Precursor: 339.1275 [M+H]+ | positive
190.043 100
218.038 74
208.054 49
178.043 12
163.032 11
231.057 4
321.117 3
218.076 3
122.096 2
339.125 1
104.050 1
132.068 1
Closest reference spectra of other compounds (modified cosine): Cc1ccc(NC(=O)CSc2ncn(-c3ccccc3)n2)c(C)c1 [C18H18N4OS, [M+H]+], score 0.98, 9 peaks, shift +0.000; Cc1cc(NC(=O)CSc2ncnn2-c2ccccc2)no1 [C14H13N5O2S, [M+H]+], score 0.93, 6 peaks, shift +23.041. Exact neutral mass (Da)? 338.1201. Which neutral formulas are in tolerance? C18H18N4OS (+0.3 ppm), C9H18F4N4O5 (-3.3 ppm), C13H13F3N8 (-3.9 ppm); 37 CHNOPSFCl formulas within 5 ppm. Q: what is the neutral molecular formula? C18H18N4OS. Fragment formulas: 321.117 C18H17N4S+, 218.038 C10H8N3OS+, 190.043 C9H8N3S+, 178.043 C8H8N3S+. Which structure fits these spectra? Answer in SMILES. CCc1cccc(NC(=O)CSc2ncnn2-c2ccccc2)c1. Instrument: Orbitrap ID-X. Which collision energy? NCE 30%.
